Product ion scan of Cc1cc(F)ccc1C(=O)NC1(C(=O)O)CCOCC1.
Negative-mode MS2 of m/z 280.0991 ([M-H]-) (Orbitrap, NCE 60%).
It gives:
mass/charge;Relative
109.0454;1.00
89.0392;0.17
41.9981;0.07
204.0824;0.03
151.0560;0.02
